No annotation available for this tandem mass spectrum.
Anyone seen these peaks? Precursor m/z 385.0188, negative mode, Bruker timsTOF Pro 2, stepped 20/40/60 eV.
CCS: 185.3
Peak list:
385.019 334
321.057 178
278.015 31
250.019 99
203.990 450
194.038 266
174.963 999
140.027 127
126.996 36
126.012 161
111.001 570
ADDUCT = [M-H]-
NEUTRAL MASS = 386.0259
FORMULA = C16H16Cl2N2O3S
SMILES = CN(CC(=O)NCc1ccc(Cl)cc1)S(=O)(=O)c1ccc(Cl)cc1
